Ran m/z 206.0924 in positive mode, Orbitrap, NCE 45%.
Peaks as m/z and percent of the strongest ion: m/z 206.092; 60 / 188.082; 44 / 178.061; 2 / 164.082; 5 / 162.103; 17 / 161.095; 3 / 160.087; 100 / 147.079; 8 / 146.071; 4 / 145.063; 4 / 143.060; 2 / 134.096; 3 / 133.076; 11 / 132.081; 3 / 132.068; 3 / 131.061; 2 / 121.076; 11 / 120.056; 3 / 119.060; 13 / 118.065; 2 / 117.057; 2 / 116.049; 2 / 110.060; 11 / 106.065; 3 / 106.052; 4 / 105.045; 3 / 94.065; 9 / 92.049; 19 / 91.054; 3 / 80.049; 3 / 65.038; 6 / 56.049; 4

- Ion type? [M+H]+
- Determine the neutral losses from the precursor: H2O (water) to 188.082, CO2 (carbon dioxide) to 162.103, CH2O2 (formic acid (or H2O + CO)) to 160.087
- Predicted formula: C10H11N3O2
- Structure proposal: Cc1nc2c(cc1C(=O)O)c(C)nn2C
